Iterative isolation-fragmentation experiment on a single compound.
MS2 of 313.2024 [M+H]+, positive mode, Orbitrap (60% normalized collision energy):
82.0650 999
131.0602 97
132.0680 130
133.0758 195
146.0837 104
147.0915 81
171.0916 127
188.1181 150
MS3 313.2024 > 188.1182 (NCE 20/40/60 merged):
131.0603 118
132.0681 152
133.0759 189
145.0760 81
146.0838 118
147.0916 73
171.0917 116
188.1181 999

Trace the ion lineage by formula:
C18H25N4O+ -(C7H11NO)-> C11H14N3+
1. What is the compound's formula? C18H24N4O
2. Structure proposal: Cc1cc(C)n(-c2ccccc2NC(=O)CCC2CCNC2)n1
